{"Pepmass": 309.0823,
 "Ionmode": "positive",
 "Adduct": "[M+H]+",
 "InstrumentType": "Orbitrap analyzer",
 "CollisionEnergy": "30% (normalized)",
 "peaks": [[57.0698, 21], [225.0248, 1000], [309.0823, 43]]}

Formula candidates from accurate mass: C15H17ClN2OS (0.0 ppm), C9H16ClF3N2O4 (-0.1 ppm), C14H17N2O2PS (+0.6 ppm), C13H13FN4O2S (+2.3 ppm); 30 CHNOPSFCl formulas within 5 ppm. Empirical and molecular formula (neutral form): C15H17ClN2OS. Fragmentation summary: 225.0248 C10H10ClN2S+. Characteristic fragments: 57.0698 = butyl cation. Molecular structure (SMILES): CCCCC(=O)Nc1ncc(Cc2ccccc2Cl)s1.
